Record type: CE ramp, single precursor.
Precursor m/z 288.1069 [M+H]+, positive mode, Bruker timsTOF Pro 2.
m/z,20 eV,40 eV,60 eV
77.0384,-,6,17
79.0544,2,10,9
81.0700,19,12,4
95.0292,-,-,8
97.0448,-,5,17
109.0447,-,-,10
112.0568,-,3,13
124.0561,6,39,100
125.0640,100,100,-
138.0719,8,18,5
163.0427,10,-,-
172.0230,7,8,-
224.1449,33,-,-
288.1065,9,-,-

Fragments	124.0561 C7H7FN+, 112.0568 C6H7FN+, 109.0447 C7H6F+, 97.0448 C6H6F+, 81.0700 C6H9+, 79.0544 C6H7+, 77.0384 C6H5+
Formula	C13H18FNO3S
Smiles	Cc1cc(F)ccc1NS(=O)(=O)CC1CCCCO1
